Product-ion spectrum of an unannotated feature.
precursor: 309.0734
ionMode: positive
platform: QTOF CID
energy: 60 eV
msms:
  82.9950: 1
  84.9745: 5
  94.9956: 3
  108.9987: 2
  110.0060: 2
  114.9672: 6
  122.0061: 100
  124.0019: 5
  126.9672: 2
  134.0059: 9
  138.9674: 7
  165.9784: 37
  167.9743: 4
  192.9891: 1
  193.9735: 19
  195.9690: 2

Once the [M+H]+ adduct is accounted for, M = 309.0734 - 1.0073 = 308.0661 Da.
Got 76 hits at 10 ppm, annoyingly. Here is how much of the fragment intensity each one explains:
C11H17FN2O3S2 -1.1 ppm, 62%
C12H10F2N6S +1.8 ppm, 57%
C9H11F3N6OS -1.9 ppm, 59%
C14H16N2O2S2 +2.6 ppm, 94%
Note: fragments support C14H16N2O2S2 best. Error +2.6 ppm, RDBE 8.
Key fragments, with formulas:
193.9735 C8H4NOS2+, loss of C6H13NO
165.9784 C7H4NS2+, loss of C7H13NO2
Substructure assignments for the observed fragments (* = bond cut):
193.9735 *C(=O)c1csc(-c2ccsc2)n1
165.9784 *c1csc(-c2ccsc2)n1
The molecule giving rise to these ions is c1(C(=O)N2CC(C)OCC2C)csc(-c2ccsc2)n1 (C14H16N2O2S2).
